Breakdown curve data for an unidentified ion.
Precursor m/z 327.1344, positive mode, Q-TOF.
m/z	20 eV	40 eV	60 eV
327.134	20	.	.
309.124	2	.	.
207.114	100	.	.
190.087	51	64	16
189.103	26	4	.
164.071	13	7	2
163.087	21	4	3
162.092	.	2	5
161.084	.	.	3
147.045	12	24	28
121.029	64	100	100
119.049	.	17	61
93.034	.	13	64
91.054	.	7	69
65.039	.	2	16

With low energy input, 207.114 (C11H15N2O2+) is the prominent product ion; with high energy input, 121.029 (C7H5O2+) is.
Which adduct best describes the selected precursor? [M+H]+
Annotate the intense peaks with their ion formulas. 207.114 C11H15N2O2+; 190.087 C11H12NO2+; 189.103 C11H13N2O+; 164.071 C9H10NO2+; 163.087 C9H11N2O+; 147.045 C9H7O2+; 121.029 C7H5O2+; 119.049 C8H7O+
What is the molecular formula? C18H18N2O4
Deduced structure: c1cc(C(=O)NCCNC(=O)c2ccc(O)cc2)cc2c1COC2
